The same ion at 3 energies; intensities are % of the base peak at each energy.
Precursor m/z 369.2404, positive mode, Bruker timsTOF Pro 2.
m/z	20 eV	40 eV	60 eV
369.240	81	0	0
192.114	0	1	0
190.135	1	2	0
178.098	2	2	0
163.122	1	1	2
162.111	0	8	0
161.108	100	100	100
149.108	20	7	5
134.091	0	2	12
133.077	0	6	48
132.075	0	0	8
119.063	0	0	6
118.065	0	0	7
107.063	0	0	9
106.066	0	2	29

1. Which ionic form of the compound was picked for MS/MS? [M+H]+
2. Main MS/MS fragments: 161.108 C10H13N2+, 149.108 C9H13N2+, 133.077 C8H9N2+, 106.066 C7H8N+
3. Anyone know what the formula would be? C20H28N6O
4. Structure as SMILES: CN1C(=O)CC(CNCc2ccc(N3CCCC3)nc2)C1c1cnn(C)c1
